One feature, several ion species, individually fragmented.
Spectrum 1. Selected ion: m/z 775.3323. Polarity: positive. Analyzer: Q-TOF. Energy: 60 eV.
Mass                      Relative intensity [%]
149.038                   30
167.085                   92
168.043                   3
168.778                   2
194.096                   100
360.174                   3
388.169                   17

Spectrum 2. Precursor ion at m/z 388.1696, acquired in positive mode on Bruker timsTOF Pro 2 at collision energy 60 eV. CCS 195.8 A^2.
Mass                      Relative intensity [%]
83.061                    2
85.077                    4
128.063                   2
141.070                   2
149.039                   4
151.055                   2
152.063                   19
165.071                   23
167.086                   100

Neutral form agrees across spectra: 387.1625 from 775.3323 as [2M+H]+; 387.1623 from 388.1696 as [M+H]+.
Determine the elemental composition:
C20H25N3O3S
Fragment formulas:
from the [M+H]+ precursor, 167.086 C13H11+; 165.071 C13H9+; 152.063 C12H8+; 85.077 C4H9N2+
Suggested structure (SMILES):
CN(C)S(=O)(=O)N1CCN(C(=O)Cc2ccc(-c3ccccc3)cc2)CC1
